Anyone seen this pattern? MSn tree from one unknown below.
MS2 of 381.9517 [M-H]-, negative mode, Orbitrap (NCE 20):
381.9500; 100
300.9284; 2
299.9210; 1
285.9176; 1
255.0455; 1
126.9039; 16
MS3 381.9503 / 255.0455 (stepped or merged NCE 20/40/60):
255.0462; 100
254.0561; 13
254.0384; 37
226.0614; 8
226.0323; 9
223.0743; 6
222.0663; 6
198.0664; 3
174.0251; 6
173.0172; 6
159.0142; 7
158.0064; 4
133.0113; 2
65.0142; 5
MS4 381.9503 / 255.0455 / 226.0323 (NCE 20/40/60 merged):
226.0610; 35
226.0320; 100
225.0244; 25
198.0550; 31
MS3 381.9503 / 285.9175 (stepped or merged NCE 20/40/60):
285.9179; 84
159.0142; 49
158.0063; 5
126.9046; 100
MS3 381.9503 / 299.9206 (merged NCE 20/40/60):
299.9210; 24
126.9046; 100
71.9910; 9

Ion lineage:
C13H9IN3OS-, minus I gives C13H9N3OS-, minus HN2 gives C13H8NOS-
C13H9IN3OS-, minus C4H4N2O gives C9H5INS-
C13H9IN3OS-, minus C4H4NO gives C9H5IN2S-
Question: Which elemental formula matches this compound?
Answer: C13H10IN3OS
Question: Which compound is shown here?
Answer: 2-[4-(4-Iodo-phenyl)-thiazol-2-yl]-5-methyl-2,4-dihydro-pyrazol-3-one
Question: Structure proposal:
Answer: CC1=NN(c2nc(-c3ccc(I)cc3)cs2)C(=O)C1
